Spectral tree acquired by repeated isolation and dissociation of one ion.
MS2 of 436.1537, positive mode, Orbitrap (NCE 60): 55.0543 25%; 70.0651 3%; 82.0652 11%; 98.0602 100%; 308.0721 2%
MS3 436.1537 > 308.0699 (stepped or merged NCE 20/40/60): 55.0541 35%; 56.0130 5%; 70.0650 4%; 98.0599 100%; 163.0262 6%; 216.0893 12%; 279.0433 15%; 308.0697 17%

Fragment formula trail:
C20H26N3O6S+ -(C7H12O2)-> C13H14N3O4S+
1. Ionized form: [M+H]+
2. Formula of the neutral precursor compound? C20H25N3O6S
3. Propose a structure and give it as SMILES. C1(C(=O)OCC)CCN(S(=O)(=O)c2ccc3onc(C(=O)N4CCCC4)c3c2)CC1
4. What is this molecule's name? ETHYL 1-{[3-(PYRROLIDINE-1-CARBONYL)-1,2-BENZOXAZOL-5-YL]SULFONYL}PIPERIDINE-4-CARBOXYLATE
